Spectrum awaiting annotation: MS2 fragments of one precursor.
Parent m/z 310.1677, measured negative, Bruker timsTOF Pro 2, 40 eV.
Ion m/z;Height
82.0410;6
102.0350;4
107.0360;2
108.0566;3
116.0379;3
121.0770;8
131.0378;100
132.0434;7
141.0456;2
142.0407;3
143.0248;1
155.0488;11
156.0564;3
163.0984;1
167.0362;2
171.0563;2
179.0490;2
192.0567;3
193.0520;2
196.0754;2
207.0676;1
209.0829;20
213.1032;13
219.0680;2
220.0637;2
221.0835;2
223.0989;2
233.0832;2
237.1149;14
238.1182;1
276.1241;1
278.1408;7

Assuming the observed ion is [M-H]-, M is 310.1677 + 1.0073 = 311.1750 Da.
Entry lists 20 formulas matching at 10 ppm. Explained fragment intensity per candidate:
C9H23ClFN9 +0.3 ppm, 56%
C17H21N5O +1.2 ppm, 94%
C14H22FN5O2 -2.5 ppm, 54%
No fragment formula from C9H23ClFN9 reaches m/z 278.1408, yet C17H21N5O explains it as C16H16N5-.
best_formula=C17H21N5O ppm_error=+1.2 rdbe=10
Fragment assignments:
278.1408 C16H16N5-, loss of methanol (CH4O)
237.1149 C14H13N4-, loss of C3H7NO
213.1032 C13H13N2O-, loss of C4H7N3
209.0829 C12H9N4-, loss of C5H11NO
121.0770 C7H9N2-, loss of C10H11N3O
116.0379 C7H4N2-, loss of C10H16N3O
102.0350 C7H4N-, loss of C10H16N4O
82.0410 C3H4N3-, loss of C14H16N2O
Annotation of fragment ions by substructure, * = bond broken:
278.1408 *c1ccc(C#N)cc1CN1CCCCC1c1n[nH]c(C)n1
213.1032 *Oc1ccc(C#N)cc1CN1CCCCC1*
102.0350 *c1ccc(C#N)cc1*
82.0410 *c1n[nH]c(C)n1
Conclusion: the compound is C1(c2n[nH]c(C)n2)CCCCN1Cc1cc(C#N)ccc1OC, formula C17H21N5O.
